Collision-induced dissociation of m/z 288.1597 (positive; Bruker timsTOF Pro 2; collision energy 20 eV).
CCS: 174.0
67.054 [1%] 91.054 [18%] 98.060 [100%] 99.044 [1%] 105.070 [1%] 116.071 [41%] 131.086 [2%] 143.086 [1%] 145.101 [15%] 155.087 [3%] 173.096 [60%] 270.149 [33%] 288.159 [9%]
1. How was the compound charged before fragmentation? [M+H]+
2. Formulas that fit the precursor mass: C9H23ClFN5O2 (0.0 ppm), C17H21NO3 (+1.0 ppm), C15H23F2NS (+1.7 ppm), C7H22FN7O2S (-5.4 ppm), C10H18FN7O2 (+6.3 ppm); 16 CHNOPSFCl formulas within 10 ppm
3. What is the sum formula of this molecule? C17H21NO3
4. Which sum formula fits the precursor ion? C17H22NO3+
5. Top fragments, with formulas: 270.149 C17H20NO2+, 173.096 C12H13O+, 155.087 C12H11+, 145.101 C11H13+, 116.071 C5H10NO2+, 98.060 C5H8NO+, 91.054 C7H7+
6. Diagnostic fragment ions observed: 91.054 = benzyl/tropylium
7. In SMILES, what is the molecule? O=C(CC1CC(c2ccccc2)C1)NC1CC(C(=O)O)C1
8. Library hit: (1s,3s)-3-[2-(3-phenylcyclobutyl)acetamido]cyclobutane-1-carboxylic acid
